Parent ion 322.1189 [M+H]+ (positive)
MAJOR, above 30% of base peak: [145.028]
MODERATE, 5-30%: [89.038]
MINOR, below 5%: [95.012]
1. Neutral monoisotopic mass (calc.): 321.1113
2. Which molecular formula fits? C18H15N3O3
3. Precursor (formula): C18H16N3O3+
4. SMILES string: O=C(NCC(c1ccco1)n1cccn1)c1cc2ccccc2o1
5. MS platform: Orbitrap ID-X
6. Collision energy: NCE 60
